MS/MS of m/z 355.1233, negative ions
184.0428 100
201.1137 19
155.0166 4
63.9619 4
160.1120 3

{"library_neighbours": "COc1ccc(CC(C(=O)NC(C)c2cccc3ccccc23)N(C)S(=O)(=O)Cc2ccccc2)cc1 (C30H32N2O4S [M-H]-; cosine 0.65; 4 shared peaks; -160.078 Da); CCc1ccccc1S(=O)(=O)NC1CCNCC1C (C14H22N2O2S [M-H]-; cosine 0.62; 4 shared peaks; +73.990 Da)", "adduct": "[M-H]-", "neutral_mass": "356.1307", "formula": "C18H20N4O2S", "precursor_ion": "C18H19N4O2S-", "fragments": "201.1137 C11H13N4-, 155.0166 C7H7O2S-, 63.9619 O2S-", "smiles": "CN(C1CCN(c2ccc(C#N)nc2)C1)S(=O)(=O)Cc1ccccc1", "instrument": "Orbitrap ID-X", "collision_energy": "20% (normalized)"}
